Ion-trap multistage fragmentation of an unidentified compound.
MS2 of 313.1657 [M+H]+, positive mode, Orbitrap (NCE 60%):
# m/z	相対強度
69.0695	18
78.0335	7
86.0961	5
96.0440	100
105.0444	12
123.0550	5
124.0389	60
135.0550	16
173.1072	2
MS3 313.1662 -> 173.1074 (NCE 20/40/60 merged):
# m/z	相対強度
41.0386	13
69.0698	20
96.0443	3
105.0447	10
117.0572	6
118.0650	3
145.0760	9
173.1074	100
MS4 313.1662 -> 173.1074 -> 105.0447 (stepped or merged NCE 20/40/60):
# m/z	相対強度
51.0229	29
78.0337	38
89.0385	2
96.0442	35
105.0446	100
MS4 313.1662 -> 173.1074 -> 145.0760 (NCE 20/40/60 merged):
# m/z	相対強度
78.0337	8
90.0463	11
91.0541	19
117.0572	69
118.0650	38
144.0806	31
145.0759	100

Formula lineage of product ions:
C17H21N4O2+ -(C6H8N2O2)-> C11H13N2+ -(C5H8)-> C6H5N2+
C17H21N4O2+ -(C6H8N2O2)-> C11H13N2+ -(C2H4)-> C9H9N2+
- Identify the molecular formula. C17H20N4O2
- SMILES: O=C(NCCCCCNC(=O)c1ccccn1)c1ccccn1
